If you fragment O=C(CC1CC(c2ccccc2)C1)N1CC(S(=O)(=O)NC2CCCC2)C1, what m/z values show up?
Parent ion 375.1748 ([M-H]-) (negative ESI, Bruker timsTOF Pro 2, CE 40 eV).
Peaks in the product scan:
INTENSE [> 30 %]: 148.044 [C5H10NO2S-]	203.086	311.215 | MODERATE [5–30 %]: 188.108 [C12H14NO-]	64.971 [HO2S-]	207.152	110.098 [C7H12N-]	63.963 [O2S-]	228.139 [C15H18NO-]	174.059 [C7H12NO2S-] | FAINT [≤ 5 %]: 243.150	122.060 [C7H8NO-]
Collision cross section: 198.6
